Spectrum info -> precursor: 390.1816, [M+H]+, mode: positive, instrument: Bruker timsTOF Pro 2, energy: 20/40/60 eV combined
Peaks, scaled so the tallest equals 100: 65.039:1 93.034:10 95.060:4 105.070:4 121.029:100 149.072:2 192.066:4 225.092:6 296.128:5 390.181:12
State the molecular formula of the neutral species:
C23H23N3O3
Name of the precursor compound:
3-{[4-(1-phenylethoxy)phenyl]formamido}-N-(pyridin-3-yl)propanamide
Structure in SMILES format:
c1(OC(C)c2ccccc2)ccc(C(=O)NCCC(=O)Nc2cccnc2)cc1
